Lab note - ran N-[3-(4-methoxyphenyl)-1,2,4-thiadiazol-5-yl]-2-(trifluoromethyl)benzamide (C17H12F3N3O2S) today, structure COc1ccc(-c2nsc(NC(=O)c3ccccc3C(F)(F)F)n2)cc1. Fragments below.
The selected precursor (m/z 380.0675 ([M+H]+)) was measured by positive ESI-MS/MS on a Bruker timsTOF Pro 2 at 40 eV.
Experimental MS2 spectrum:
133.053 / 7 | 145.026 / 15 <C7H4F3+> | 173.022 / 100 | 207.003 / 11 | 340.056 / 4 <C17H11FN3O2S+> | 360.061 / 6 <C17H12F2N3O2S+>
